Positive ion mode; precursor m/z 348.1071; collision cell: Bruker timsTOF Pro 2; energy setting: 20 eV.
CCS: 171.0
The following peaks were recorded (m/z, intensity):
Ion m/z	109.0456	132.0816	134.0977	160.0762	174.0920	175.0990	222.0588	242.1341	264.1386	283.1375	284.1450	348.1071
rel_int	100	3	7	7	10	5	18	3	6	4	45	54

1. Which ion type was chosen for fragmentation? [M+H]+
2. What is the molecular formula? C18H18FNO3S
3. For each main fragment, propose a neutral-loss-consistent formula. 222.0588 C11H12NO2S+; 175.0990 C11H13NO+; 160.0762 C10H10NO+; 109.0456 C7H6F+
4. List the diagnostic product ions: 109.0456 = fluorobenzyl
5. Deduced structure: S(=O)(=O)(CC(=O)N1CCc2ccccc2C1)Cc1ccccc1F
